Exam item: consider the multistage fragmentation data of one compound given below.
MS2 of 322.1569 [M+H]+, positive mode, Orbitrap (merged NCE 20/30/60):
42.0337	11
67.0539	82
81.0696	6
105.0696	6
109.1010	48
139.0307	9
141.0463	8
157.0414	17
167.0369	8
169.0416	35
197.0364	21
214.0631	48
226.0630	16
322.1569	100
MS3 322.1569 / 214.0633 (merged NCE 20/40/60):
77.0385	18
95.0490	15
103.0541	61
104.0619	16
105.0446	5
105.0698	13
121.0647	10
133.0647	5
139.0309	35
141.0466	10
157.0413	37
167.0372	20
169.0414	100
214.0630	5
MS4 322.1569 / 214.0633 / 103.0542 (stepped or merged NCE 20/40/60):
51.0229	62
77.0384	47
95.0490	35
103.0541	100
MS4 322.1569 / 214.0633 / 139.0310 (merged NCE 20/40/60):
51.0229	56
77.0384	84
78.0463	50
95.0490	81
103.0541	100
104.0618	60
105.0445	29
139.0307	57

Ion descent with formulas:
C18H25ClNO2+, minus C8H12 gives C10H13ClNO2+, minus C2H6ClNO2 gives C8H7+
C18H25ClNO2+, minus C8H12 gives C10H13ClNO2+, minus C2H5NO2 gives C8H8Cl+
1. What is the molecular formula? C18H24ClNO2
2. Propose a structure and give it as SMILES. N(CCC1=CCCCC1)C(=O)COc1cc(C)c(Cl)c(C)c1
